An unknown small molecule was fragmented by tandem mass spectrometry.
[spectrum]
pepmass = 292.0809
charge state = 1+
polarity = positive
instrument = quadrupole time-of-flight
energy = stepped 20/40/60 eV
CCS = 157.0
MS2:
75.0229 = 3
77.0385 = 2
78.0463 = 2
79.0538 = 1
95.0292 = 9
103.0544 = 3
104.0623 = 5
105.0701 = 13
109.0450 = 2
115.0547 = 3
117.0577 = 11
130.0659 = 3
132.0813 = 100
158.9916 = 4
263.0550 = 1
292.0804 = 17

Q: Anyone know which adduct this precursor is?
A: [M+H]+
Q: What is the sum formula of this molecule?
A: C15H14FNO2S
Q: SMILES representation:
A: O=S(=O)(c1ccccc1F)N1CCc2ccccc2C1
